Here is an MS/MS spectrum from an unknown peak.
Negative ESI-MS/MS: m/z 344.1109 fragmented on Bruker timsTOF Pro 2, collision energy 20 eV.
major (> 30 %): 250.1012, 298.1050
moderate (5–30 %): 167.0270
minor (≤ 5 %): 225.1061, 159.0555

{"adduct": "[M+HCOO]-", "formula": "C13H21N3OS2", "smiles": "CCC(NC(=O)NCC1(SC)CCC1)c1nccs1"}
